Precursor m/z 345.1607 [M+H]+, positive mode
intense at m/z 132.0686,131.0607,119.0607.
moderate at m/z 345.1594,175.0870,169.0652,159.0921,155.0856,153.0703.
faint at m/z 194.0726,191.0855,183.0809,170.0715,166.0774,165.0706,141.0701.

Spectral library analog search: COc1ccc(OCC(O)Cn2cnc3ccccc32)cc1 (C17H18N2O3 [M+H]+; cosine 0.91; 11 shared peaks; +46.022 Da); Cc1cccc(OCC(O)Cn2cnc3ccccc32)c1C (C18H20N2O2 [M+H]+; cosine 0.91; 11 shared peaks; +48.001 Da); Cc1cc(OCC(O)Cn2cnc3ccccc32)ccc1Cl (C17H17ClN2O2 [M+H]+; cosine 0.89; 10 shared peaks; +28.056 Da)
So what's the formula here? C22H20N2O2
Which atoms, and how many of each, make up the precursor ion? C22H21N2O2+
Assigned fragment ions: 175.0870 C10H11N2O+; 169.0652 C12H9O+; 159.0921 C10H11N2+; 155.0856 C12H11+; 153.0703 C12H9+; 132.0686 C8H8N2+; 131.0607 C8H7N2+; 119.0607 C7H7N2+
Connectivity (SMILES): c1cc(-c2ccccc2)ccc1OCC(O)Cn1cnc2ccccc21
Instrument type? Bruker timsTOF Pro 2
Which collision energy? 40 eV
Collision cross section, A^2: 189.8
